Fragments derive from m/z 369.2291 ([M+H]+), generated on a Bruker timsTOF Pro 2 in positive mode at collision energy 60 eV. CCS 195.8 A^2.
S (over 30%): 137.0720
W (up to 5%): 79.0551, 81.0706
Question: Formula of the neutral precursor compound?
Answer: C21H28N4O2
Question: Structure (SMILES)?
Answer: Cc1ccc(N(CC(=O)N2CCCCC2)C(=O)c2c(C)nn(C)c2C)cc1
